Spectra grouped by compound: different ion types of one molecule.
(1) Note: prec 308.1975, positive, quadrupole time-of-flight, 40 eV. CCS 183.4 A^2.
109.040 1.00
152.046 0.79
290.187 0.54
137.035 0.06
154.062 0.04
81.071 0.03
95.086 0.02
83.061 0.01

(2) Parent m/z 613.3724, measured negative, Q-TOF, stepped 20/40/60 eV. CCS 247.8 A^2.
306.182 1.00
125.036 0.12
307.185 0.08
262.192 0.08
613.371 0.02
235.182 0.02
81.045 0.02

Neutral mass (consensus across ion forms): 307.1902 from 308.1975 as [M+H]+; 307.1898 from 613.3724 as [2M-H]-
FORMULA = C16H25N3O3
FRAGMENTS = from the [M+H]+ precursor, 290.187 C16H24N3O2+, 154.062 C6H8N3O2+, 152.046 C6H6N3O2+, 137.035 C6H5N2O2+, 109.040 C5H5N2O+
SMILES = CC(C)CCC1CCCC1NC(=O)c1cc(C(=O)O)nn1C
